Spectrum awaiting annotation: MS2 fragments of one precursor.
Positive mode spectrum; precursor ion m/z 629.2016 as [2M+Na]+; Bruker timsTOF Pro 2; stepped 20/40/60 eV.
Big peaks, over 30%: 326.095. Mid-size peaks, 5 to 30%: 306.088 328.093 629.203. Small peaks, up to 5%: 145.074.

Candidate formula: C12H18FN3O3S. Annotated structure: O=S(=O)(c1cn2c(n1)CCCC2)N1CCC(F)(CO)C1.
